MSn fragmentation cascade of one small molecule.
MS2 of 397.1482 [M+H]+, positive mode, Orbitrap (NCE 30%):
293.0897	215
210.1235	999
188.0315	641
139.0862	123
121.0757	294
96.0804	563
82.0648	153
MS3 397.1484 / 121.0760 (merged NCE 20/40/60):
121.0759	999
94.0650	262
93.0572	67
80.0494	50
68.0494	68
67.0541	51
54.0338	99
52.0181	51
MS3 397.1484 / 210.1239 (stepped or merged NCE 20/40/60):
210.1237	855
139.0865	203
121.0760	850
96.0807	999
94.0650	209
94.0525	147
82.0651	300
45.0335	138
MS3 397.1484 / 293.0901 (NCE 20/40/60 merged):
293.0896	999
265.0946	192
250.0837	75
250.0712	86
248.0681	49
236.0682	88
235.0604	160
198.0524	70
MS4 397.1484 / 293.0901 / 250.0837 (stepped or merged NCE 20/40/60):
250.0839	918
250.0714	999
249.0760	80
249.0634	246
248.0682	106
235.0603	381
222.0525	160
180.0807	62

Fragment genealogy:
C18H20F3N4O3+, minus C11H11F3N2O3 gives C7H9N2+
C18H20F3N4O3+, minus C8H4F3NO gives C10H16N3O2+
Question: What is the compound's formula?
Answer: C18H19F3N4O3
Question: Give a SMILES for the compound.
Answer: COCc1nnc(C23CCC2CCN3C(=O)Cc2cc(C(F)(F)F)ccn2)o1
